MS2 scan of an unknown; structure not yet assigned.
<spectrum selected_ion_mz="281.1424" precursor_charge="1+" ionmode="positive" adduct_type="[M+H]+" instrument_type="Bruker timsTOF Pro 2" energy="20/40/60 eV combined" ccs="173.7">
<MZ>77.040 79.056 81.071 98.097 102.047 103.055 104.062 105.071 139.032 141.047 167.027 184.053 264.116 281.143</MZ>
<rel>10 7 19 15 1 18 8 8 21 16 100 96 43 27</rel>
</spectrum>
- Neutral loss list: H3N (ammonia) to 264.116
- Assigned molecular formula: C15H21ClN2O
- Give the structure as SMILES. Cc1cc(Cl)c(C(=O)NC2CCC(CN)C2)cc1C
